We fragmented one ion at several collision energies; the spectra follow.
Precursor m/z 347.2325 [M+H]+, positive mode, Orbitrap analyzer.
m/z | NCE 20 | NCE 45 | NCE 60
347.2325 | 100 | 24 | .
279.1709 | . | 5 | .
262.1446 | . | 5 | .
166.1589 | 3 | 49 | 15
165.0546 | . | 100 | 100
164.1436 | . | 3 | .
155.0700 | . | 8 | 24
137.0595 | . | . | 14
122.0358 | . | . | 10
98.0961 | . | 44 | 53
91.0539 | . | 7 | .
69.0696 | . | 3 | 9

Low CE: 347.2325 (C20H31N2O3+) most intense. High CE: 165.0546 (C9H9O3+) most intense.
FRAGMENTS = 166.1589 C11H20N+; 165.0546 C9H9O3+; 137.0595 C8H9O2+; 122.0358 C7H6O2+; 98.0961 C6H12N+
FORMULA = C20H30N2O3
SMILES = COc1cc(OC)cc(C(=O)NCC2CCN(C3CCCC3)CC2)c1
